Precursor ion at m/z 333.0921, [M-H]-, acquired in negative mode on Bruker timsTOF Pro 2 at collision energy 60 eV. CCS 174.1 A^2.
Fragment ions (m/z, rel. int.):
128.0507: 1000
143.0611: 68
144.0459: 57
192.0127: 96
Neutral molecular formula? C16H18N2O4S. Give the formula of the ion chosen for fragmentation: C16H17N2O4S-. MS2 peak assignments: 192.0127 C9H6NO2S-; 128.0507 C9H6N-. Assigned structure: CCC1(C(=O)O)CCN(S(=O)(=O)c2cccc3ncccc23)C1.
